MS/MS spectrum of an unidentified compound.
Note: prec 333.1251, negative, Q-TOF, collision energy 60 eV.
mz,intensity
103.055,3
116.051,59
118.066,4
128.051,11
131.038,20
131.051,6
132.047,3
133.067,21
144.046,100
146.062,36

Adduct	[M-H]-
Neutral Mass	334.1317
Precursor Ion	C20H17N2O3-
Fragments	146.062 C9H8NO-; 144.046 C9H6NO-; 133.067 C9H9O-; 131.038 C8H5NO-; 116.051 C8H6N-
Formula	C20H18N2O3
Rdbe	13
Groups	amide, lactam, benzene ring, furan
Smiles	c12ccccc1NC(=O)CC2C(=O)NCc1oc2ccccc2c1C
